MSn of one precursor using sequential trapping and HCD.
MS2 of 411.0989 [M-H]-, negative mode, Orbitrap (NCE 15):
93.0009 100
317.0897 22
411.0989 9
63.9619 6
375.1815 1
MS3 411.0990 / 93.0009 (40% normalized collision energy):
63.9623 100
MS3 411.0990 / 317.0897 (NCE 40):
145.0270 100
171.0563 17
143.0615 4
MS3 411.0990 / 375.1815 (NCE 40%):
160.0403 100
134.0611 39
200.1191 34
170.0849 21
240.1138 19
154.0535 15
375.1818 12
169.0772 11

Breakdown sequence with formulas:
C19H18F3N2O3S-, minus C17H13F3N2O gives C2H5O2S-
C19H18F3N2O3S-, minus C2H6O2S gives C17H12F3N2O-
- Elemental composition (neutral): C19H19F3N2O3S
- Identify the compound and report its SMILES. CCS(=O)(=O)N1CCCc2cc(NC(=O)c3ccccc3C(F)(F)F)ccc21
